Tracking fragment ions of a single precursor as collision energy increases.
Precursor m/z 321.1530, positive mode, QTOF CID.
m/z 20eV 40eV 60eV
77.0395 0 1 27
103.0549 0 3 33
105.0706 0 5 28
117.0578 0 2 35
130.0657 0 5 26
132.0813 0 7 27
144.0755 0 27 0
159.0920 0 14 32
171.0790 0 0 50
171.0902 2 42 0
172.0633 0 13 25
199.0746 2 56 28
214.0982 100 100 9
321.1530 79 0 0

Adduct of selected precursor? [M+H]+
Interpreted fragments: 214.0982 C12H12N3O+; 199.0746 C11H9N3O+; 159.0920 C10H11N2+
Formula: C16H18F2N4O
Candidate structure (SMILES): Cc1ccc(-n2cc(NC(=O)N3CCC(F)(F)C3)cn2)c(C)c1
Name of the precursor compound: N-[1-(2,4-dimethylphenyl)-1H-pyrazol-4-yl]-3,3-difluoropyrrolidine-1-carboxamide
